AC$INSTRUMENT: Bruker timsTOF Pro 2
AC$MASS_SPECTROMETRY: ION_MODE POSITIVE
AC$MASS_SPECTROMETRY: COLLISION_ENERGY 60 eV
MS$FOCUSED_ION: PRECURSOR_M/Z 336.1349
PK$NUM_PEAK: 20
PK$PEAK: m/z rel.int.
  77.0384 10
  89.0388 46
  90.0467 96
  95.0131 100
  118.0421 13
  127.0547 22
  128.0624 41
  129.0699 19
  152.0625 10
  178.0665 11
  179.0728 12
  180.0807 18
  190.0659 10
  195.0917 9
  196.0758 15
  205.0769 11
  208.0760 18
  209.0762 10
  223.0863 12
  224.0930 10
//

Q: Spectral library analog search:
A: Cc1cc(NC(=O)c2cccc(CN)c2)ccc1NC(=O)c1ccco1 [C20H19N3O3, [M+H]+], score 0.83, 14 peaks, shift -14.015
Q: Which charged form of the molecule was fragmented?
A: [M+H]+
Q: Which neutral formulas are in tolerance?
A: C19H17N3O3 (+1.9 ppm), C7H17F4N9S (+3.7 ppm), C9H23FN3O7P (+5.5 ppm); 59 CHNOPSFCl formulas within 10 ppm
Q: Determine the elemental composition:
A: C19H17N3O3
Q: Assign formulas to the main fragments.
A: 208.0760 C14H10NO+, 180.0807 C13H10N+, 95.0131 C5H3O2+, 90.0467 C7H6+, 89.0388 C7H5+
Q: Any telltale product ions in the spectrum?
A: 77.0384 = phenyl
Q: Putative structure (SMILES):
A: NCc1cccc(C(=O)Nc2ccc(NC(=O)c3ccco3)cc2)c1
